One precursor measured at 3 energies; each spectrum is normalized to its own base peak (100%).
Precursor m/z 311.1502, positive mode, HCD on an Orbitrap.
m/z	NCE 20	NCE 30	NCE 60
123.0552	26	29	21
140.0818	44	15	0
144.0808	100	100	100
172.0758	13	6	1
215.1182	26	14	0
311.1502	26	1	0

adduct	[M+H]+
fragments	215.1182 C13H15N2O+, 172.0758 C11H10NO+, 144.0808 C10H10N+, 140.0818 C6H10N3O+, 123.0552 C6H7N2O+
formula	C17H18N4O2
smiles	Cn1cc(CC(=O)NCCn2ncccc2=O)c2ccccc21
